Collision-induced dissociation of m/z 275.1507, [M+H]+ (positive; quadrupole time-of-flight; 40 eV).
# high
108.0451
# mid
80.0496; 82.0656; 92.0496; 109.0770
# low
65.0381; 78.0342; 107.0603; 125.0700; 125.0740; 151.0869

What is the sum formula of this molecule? C14H18N4O2. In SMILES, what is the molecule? o1nc(C(C)(NC(=O)c2c[nH]cc2C)C2CC2)nc1C. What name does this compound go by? N-[1-cyclopropyl-1-(5-methyl-1,2,4-oxadiazol-3-yl)ethyl]-4-methyl-1H-pyrrole-3-carboxamide.
